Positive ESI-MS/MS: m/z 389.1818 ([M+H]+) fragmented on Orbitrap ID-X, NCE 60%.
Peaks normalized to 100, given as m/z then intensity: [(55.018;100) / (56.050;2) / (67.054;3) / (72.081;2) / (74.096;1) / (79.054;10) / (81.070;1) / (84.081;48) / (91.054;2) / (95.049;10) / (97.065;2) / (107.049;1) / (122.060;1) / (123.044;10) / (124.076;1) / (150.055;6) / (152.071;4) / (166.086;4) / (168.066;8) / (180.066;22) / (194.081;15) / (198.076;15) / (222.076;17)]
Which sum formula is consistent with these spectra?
C19H24N4O5
Enter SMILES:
C(CC(=O)N1CCCCC1c1nc(C)no1)N1C(=O)C2C3CCC(O3)C2C1=O
